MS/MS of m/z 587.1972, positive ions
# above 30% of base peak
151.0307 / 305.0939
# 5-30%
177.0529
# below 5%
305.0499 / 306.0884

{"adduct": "[2M+Na]+", "formula": "C13H18N2O3S", "precursor_ion": "C26H36N4NaO6S2+", "groups": "carboxylic acid; amide; thiazole", "smiles": "CN(Cc1cscn1)C(=O)C1CCCC(C(=O)O)C1", "instrument": "Bruker timsTOF Pro 2", "collision_energy": "60 eV", "ccs": "224.0"}
